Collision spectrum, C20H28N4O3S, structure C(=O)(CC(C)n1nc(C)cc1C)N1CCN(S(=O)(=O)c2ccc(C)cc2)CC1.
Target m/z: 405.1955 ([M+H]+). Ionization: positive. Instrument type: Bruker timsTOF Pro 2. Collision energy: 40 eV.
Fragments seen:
69.034[4.7] <C4H5O+>
91.055[4.5] <C7H7+>
97.077[78.4] <C5H9N2+>
123.092[16.8] <C7H11N2+>
155.017[6.5] <C7H7O2S+>
165.103[100.0] <C9H13N2O+>
241.101[51.5]
267.081[4.6]
Collision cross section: 192.0
